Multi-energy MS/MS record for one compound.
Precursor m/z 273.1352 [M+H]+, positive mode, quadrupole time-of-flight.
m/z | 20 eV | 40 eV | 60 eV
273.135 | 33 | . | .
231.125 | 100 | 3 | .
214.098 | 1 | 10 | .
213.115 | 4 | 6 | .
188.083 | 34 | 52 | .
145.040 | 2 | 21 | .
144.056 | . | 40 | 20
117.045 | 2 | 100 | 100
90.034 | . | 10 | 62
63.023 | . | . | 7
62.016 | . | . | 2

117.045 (C7H5N2+) becomes the base peak at high energy, while 231.125 (C12H15N4O+) holds that role at low energy.
- Fragmentation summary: 231.125 C12H15N4O+; 188.083 C10H10N3O+; 145.040 C8H5N2O+; 144.056 C8H6N3+; 117.045 C7H5N2+; 90.034 C6H4N+
- Formula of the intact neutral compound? C14H16N4O2
- Identify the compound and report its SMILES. CC(=O)N1CCN(C(=O)c2ccc(C#N)c(C)n2)CC1
